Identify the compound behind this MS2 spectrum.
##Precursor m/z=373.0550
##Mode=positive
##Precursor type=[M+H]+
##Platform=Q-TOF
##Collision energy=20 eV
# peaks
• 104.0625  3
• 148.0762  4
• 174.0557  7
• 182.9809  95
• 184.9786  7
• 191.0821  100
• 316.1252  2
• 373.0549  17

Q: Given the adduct [M+H]+, what is the neutral mass? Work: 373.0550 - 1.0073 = 372.0477 Da.
Elemental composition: C18H17BrN2O2, +1.0 ppm, RDBE 11.
Taking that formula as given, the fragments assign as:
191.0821 C10H11N2O2+, loss of C8H7Br
182.9809 C8H8Br+, loss of C10H10N2O2
174.0557 C10H8NO2+, loss of C8H10BrN
148.0762 C9H10NO+, loss of C9H8BrNO
Matched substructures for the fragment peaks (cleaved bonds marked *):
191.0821 *NC(=O)c1ccc2c(c1)CCC(=O)N2
182.9809 *C(C)c1ccc(Br)cc1
174.0557 *C(=O)c1ccc2c(c1)CCC(=O)N2
148.0762 *c1ccc2c(c1)CCC(=O)N2
The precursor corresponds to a C18H17BrN2O2 species with structure c1(C(=O)NC(C)c2ccc(Br)cc2)ccc2c(c1)CCC(=O)N2.
